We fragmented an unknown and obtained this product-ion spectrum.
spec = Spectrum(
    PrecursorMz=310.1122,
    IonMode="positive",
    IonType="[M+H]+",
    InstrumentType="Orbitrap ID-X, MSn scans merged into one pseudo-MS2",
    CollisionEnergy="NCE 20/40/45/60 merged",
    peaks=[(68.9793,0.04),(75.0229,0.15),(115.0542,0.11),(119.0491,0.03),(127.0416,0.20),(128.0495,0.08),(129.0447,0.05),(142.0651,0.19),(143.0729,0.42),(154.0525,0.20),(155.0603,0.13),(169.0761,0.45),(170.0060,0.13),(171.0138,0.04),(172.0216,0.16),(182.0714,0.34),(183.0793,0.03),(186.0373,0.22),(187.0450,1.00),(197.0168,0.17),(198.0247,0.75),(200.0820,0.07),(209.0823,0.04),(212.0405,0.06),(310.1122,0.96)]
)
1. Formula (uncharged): C16H15N5S
2. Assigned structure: Cc1cc(-c2nn3c(C(C)C)nnc3s2)c2ccccc2n1
